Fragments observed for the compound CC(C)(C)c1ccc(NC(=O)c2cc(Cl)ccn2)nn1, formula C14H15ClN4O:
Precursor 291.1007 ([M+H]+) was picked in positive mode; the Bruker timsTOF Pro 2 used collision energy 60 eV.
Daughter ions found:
{"ms2": [[76.0180, 324, "C5H2N+"], [79.0413, 65, "C5H5N+"], [111.9951, 999, "C5H3ClN+"], [114.0106, 201, "C5H5ClN+"], [122.0349, 98, "C5H4N3O+"], [135.0430, 201], [148.0507, 322], [162.0666, 212, "C8H8N3O+"], [163.0740, 295], [178.0974, 164, "C9H12N3O+"]]}
